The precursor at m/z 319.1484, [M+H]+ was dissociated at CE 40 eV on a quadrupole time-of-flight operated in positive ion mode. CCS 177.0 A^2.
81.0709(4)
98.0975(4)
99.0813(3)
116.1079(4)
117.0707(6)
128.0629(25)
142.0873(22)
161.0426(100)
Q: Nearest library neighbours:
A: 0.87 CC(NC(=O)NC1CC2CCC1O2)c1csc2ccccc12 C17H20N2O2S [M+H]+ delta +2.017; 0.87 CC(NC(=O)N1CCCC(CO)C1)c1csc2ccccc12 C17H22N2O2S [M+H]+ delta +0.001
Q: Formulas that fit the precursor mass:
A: C17H22N2O2S (+2.9 ppm), C16H24ClFO3 (+4.2 ppm), C11H24F2N2O4S (-4.3 ppm), C19H20F2O2 (-6.3 ppm), C11H25Cl2FN4O (+6.8 ppm); 48 CHNOPSFCl formulas within 10 ppm
Q: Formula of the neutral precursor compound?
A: C17H22N2O2S
Q: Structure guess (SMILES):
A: CC(NC(=O)N1CCC(CO)CC1)c1csc2ccccc12
